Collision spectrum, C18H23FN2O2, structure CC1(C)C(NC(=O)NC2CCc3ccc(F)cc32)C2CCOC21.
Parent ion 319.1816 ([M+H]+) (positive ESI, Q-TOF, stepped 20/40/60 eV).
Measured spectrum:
{"peakList": [[91.054, 3], [95.086, 4], [97.065, 4], [107.086, 5], [109.045, 13], [115.055, 27], [125.097, 50], [133.045, 14], [135.061, 100], [142.123, 57], [185.129, 25], [319.183, 32]]}
CCS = 172.7
